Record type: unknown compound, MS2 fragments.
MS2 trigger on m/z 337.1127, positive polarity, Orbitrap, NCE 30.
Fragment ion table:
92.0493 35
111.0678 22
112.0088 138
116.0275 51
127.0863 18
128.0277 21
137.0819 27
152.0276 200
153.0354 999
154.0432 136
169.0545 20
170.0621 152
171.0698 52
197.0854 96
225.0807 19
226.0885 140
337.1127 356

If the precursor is [M+H]+, then M = 337.1127 - 1.0073 = 336.1054 Da.
Taking C15H17FN4O2S from the 41 candidates at 5 ppm (-0.6 ppm error, RDBE 9).
Identify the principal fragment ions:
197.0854 C8H13N4S+, loss of C7H5FO2
171.0698 C6H11N4S+, loss of C9H7FO2
154.0432 C6H8N3S+, loss of C9H10FNO2
152.0276 C6H6N3S+, loss of C9H12FNO2
116.0275 C3H6N3S+, loss of C12H12FNO2
112.0088 C4H4N2S+, loss of C11H14FN2O2
92.0493 C6H6N+, loss of C9H12FN3O2S
Fragment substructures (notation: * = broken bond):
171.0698 *NC1CN(c2nnc(C)s2)C1
154.0432 *C1CN(c2nnc(C)s2)C1
152.0276 *C1CN(c2nnc(C)s2)C1
116.0275 *N(*)c1nnc(C)s1
Hit: 2-(2-Fluorophenoxy)-N-[1-(5-methyl-1,3,4-thiadiazol-2-yl)azetidin-3-yl]propanamide, C15H17FN4O2S, Cc1nnc(N2CC(NC(=O)C(C)Oc3ccccc3F)C2)s1
